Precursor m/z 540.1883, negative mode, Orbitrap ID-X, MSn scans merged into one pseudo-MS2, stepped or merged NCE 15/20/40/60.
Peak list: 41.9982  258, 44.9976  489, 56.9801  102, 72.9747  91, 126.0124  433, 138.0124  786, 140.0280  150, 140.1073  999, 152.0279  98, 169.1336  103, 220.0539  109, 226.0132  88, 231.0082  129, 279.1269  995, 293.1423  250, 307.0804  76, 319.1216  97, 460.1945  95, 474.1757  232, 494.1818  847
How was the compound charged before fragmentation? [M+HCOO]-. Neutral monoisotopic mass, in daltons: 495.1916. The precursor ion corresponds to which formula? C24H29F3N5O4S-. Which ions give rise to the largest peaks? 72.9747 C2HOS-, 56.9801 C2HS-, 41.9982 CNO-. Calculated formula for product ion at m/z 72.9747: C2HOS-. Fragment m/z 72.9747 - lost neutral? C22H28F3N5O3. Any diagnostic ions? 41.9982 = cyanate. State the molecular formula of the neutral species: C23H28F3N5O2S. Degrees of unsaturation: 11. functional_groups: amide; thioether; benzene ring; piperidine; trifluoromethyl. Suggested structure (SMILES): CCCNC(=O)C1CCCN(c2ccc(SCC(=O)NCc3ccc(C(F)(F)F)cc3)nn2)C1.
